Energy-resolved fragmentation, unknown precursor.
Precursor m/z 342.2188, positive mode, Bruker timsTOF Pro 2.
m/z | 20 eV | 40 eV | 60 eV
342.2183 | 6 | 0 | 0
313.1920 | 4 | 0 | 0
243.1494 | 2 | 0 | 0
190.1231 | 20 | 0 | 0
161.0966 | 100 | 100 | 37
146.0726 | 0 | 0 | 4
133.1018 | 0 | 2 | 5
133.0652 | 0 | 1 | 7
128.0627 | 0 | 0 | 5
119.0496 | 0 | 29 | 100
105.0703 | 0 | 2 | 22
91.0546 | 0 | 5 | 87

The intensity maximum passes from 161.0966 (C11H13O+) at low energy to 119.0496 (C8H7O+) at high energy.
Which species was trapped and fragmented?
[M+H]+
Annotated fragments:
190.1231 C12H16NO+, 161.0966 C11H13O+, 119.0496 C8H7O+, 105.0703 C8H9+, 91.0546 C7H7+
Chemical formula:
C20H27N3O2
SMILES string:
Cn1cc(C2OCCC2CNCc2cccc3c2OC(C)(C)C3)cn1
